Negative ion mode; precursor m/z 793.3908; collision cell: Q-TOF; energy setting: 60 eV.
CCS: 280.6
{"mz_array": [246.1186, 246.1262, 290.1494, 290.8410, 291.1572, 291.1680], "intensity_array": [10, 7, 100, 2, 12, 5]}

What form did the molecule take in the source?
[2M-H]-
Neutral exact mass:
397.2002
Top-ranked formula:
C22H27N3O4
Label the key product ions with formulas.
290.1494 C15H20N3O3-; 246.1262 C13H16N3O2-
In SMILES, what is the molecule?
CC1Cc2c(C(=O)N3Cc4ccccc4OC4(CCOCC4)C3)n[nH]c2C(C)O1
